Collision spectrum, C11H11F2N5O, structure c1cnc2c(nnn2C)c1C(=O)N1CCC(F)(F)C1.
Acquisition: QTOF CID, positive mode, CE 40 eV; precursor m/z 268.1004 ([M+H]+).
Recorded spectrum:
78.0339 100
105.0449 11
133.0516 8
161.0465 99 C7H5N4O+
CCS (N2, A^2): 152.7
